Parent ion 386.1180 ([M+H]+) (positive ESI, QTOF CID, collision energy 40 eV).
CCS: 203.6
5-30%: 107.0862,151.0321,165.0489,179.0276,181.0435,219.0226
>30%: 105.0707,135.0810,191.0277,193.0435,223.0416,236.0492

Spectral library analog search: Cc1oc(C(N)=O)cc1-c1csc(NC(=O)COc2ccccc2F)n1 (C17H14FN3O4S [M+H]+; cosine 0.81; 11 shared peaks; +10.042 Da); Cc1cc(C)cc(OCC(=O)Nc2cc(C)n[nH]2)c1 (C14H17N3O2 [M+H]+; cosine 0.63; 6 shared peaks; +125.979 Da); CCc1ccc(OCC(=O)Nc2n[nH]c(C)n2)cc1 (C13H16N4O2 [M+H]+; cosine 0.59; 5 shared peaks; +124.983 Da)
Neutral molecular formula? C19H19N3O4S
How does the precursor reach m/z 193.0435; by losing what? C10H11NO3
Structure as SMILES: Cc1ccc(OCC(=O)Nc2nc(-c3cc(C(N)=O)oc3C)cs2)cc1C
